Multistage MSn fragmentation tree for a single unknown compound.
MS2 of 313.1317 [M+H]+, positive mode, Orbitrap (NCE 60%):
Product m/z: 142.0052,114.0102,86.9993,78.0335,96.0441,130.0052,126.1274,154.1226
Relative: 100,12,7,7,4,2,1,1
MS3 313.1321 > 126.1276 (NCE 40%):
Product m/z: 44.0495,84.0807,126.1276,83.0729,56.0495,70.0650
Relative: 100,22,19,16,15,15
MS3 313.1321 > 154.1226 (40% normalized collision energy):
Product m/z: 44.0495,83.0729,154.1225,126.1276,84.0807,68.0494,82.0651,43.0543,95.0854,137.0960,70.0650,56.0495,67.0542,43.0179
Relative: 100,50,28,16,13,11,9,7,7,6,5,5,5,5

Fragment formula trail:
C15H22ClN2O3+ -(C7H6ClNO3)-> C8H16N+
C15H22ClN2O3+ -(C6H6ClNO2)-> C9H16NO+
Give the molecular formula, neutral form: C15H21ClN2O3
Can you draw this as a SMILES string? Cn1cc(Cl)cc1C(=O)N1CCCC(C(C)(C)C(=O)O)C1
